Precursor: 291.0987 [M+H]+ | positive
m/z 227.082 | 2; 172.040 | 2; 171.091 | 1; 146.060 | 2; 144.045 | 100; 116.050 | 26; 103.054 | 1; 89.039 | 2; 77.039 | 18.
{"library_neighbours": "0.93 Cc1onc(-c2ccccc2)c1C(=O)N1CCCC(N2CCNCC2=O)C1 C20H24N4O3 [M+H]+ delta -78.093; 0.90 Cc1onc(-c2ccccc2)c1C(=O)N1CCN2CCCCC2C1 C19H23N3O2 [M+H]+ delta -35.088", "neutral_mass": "290.0903", "candidate_formulas": "C14H14N2O5 (+4.0 ppm), C11H18N2O5S (-7.6 ppm), C7H14F4N6S (-7.8 ppm); 45 CHNOPSFCl formulas within 10 ppm", "formula": "C14H14N2O5", "precursor_ion": "C14H15N2O5+", "fragments": "144.045 C9H6NO+, 116.050 C8H6N+, 77.039 C6H5+", "groups": "carboxylic acid, amide, alcohol, benzene ring", "smiles": "C(C)(O)(CNC(=O)c1cc(-c2ccccc2)no1)C(=O)O", "instrument": "Bruker timsTOF Pro 2", "collision_energy": "40 eV", "ccs": "169.5"}
